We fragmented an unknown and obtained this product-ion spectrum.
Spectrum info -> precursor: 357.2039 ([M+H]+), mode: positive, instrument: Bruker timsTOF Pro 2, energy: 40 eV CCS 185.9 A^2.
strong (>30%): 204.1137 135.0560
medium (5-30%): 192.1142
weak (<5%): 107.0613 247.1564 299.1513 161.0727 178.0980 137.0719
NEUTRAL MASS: 356.1961
FRAGMENTS: 204.1137 C11H14N3O+, 192.1142 C10H14N3O+, 135.0560 C7H7N2O+, 107.0613 C6H7N2+
FORMULA: C18H24N6O2
RDBE: 10
GROUPS: amide, tertiary amine, pyrimidine
SMILES: Cc1ncc(C(=O)N2CCCN(Cc3noc(C4CC4)n3)CC2)c(C)n1
